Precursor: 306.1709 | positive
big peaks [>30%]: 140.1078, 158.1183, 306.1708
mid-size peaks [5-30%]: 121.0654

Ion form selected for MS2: [M+H]+. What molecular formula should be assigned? C17H23NO4. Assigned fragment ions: 158.1183 C8H16NO2+; 140.1078 C8H14NO+; 121.0654 C8H9O+. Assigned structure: COc1cccc(CC(=O)N2CCCCC2CCC(=O)O)c1. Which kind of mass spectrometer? Bruker timsTOF Pro 2. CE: 20 eV. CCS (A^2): 171.7.
